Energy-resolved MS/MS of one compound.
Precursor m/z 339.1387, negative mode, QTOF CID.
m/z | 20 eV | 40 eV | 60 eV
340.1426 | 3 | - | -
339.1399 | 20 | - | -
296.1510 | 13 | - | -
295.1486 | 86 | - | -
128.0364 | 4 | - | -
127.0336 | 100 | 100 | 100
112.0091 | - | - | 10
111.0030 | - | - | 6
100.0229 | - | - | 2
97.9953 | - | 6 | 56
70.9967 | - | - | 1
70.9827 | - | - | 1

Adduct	[M-H]-
Formula	C16H24N2O4S
Smiles	Cc1sc(CNC(=O)C(O)C2CCCCCCC2)nc1C(=O)O
